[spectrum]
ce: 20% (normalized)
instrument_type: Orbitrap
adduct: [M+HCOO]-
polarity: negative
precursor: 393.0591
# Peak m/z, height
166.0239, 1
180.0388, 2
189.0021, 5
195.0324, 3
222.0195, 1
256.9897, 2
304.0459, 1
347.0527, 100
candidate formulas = C18H11F3O4 (-0.1 ppm), C13H17O9P (-0.3 ppm), C13H12ClF3N4O2 (+2.3 ppm), C10H9N10O3P (+3.5 ppm), C12H20F3O2PS2 (+4.2 ppm); 65 CHNOPSFCl formulas within 5 ppm
formula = C13H12ClF3N4O2
fragments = 347.0527 C13H11ClF3N4O2-, 189.0021 C5F3N4O-
neutral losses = CH2O2 (formic acid from the adduct) to 347.0527
smiles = Clc1cc(NC(=O)Cn2nc(C(F)(F)F)n(C)c2=O)ccc1C
